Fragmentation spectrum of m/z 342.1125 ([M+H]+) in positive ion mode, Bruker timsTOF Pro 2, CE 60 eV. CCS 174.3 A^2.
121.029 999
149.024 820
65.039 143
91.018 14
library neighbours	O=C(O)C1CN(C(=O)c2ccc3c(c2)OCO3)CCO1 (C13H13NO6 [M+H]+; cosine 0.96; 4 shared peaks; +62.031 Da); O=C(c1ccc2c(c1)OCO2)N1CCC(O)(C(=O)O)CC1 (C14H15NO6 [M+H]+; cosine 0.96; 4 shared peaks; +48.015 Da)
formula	C14H19N3O5S
fragments	149.024 C8H5O3+, 121.029 C7H5O2+, 65.039 C5H5+
smiles	O1COc2ccc(C(=O)N3CCN(S(=O)(=O)N(C)C)CC3)cc21
